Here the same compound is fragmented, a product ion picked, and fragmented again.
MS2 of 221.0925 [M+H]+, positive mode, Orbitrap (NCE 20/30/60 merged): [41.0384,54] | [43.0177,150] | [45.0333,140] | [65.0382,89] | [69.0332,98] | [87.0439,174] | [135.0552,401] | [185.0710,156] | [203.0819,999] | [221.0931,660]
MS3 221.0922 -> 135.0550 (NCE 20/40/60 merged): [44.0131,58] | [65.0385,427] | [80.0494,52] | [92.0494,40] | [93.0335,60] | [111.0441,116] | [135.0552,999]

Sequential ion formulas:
C11H13N2O3+ -(C4H6O2)-> C7H7N2O+
1. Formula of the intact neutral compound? C11H12N2O3
2. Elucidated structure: O=C(O)CCCNc1nc2ccccc2o1
